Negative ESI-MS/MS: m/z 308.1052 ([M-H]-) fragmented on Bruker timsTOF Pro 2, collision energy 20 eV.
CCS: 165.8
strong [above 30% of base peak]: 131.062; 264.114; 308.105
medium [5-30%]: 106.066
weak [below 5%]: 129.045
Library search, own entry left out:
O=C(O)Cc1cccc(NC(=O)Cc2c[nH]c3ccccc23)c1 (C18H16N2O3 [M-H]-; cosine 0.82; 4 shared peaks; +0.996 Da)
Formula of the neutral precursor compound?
C17H15N3O3
Can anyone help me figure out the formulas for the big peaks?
264.114 C16H14N3O-, 131.062 C8H7N2-, 106.066 C7H8N-
Identify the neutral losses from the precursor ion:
CO2 (carbon dioxide) to 264.114
Groups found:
carboxylic acid, amide, benzene ring, pyridine
Translate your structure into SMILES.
C(=O)(O)c1ccc(NC(=O)Cc2c[nH]c3ncccc23)cc1C
